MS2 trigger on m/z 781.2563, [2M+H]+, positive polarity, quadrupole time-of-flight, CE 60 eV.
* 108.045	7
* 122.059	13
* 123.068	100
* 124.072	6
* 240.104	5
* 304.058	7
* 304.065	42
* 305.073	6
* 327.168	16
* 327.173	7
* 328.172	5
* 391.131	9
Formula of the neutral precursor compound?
C19H22N2O5S
Formula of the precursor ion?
C38H45N4O10S2+
Formula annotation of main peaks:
122.059 C7H8NO+, 108.045 C6H6NO+
Which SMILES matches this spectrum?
C1CN(C(=O)c2ccc(C)c(S(=O)(=O)Nc3ccc(OC)cc3)c2)CCO1
Proper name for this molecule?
N-(4-methoxyphenyl)-2-methyl-5-(morpholine-4-carbonyl)benzene-1-sulfonamide
